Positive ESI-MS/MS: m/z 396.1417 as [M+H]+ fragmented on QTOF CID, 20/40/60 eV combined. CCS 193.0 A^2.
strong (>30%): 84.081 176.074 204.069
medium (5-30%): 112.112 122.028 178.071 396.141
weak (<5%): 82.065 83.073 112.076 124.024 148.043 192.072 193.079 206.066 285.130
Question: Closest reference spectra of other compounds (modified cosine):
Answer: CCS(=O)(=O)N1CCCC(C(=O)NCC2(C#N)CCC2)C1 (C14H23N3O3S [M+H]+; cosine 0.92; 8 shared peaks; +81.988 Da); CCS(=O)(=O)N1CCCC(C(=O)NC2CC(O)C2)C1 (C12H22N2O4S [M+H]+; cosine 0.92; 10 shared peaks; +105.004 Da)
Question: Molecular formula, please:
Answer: C18H25N3O3S2
Question: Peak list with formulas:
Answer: 204.069 C8H14NO3S+, 176.074 C7H14NO2S+, 122.028 C3H8NO2S+, 84.081 C5H10N+, 83.073 C5H9N+
Question: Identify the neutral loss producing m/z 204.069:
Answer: C10H12N2S
Question: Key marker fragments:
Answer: 84.081 = tetrahydropyridinium (piperidine type)
Question: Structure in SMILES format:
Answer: CCS(=O)(=O)N1CCCC(C(=O)Nc2sc3c(c2C#N)CCCCC3)C1
